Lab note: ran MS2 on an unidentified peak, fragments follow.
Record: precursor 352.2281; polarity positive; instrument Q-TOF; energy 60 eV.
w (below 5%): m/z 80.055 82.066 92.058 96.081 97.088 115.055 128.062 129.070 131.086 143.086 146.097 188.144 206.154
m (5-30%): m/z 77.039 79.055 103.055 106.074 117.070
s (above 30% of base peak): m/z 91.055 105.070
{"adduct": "[M+H]+", "neutral_mass": "351.2198", "precursor_ion": "C23H30NO2+", "fragments": "105.070 C8H9+; 91.055 C7H7+; 77.039 C6H5+", "diagnostic_ions": "91.055 = benzyl/tropylium; 77.039 = phenyl", "formula": "C23H29NO2", "rdbe": "10", "groups": "amide; alcohol; benzene ring; piperidine", "smiles": "CC(CC(=O)N1CCC(CO)(Cc2ccccc2)CC1)c1ccccc1"}
